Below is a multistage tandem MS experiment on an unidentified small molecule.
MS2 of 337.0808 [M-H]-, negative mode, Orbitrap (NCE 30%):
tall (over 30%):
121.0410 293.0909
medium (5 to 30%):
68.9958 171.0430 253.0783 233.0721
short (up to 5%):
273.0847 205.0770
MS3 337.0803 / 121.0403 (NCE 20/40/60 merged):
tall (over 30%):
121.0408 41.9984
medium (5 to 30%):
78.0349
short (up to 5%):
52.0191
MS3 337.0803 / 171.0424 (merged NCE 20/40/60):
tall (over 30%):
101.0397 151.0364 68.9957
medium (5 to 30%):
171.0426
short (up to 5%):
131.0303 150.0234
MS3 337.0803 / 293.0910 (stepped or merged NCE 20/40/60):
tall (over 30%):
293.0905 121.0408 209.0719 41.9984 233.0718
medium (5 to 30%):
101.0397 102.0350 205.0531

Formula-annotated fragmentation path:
C16H12F3N2O3-, minus C10H7F3O2 gives C6H5N2O-
C16H12F3N2O3-, minus C7H6N2O3 gives C9H6F3-
C16H12F3N2O3-, minus CO2 gives C15H12F3N2O-
Question: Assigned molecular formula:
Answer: C16H13F3N2O3
Question: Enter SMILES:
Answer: O=C(O)c1ccc(C(=O)NC(CC(F)(F)F)c2ccccc2)nc1
